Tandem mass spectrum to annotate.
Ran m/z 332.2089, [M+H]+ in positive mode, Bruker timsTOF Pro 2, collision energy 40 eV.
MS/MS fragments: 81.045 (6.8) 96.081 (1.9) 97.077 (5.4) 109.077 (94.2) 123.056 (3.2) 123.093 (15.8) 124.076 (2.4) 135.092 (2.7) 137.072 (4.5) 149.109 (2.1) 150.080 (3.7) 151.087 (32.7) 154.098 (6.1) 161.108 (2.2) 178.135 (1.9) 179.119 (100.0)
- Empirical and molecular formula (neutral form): C17H25N5O2
- Putative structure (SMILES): C1COC(c2cnn(CC)c2)C(NC(=O)Cn2nc(C)cc2C)C1
